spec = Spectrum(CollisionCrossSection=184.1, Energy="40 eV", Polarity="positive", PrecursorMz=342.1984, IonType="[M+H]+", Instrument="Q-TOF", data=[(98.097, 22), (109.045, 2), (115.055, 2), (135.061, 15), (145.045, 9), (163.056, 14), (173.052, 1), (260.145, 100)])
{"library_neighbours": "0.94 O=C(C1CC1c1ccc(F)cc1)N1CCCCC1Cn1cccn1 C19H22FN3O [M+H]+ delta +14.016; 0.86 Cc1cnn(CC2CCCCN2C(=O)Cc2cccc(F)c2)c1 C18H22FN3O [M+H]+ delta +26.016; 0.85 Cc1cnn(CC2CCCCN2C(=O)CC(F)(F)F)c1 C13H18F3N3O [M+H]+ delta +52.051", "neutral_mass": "341.1903", "formula": "C20H24FN3O", "rdbe": "10", "smiles": "Cc1cnn(CC2CCCCN2C(=O)C2CC2c2ccccc2F)c1"}
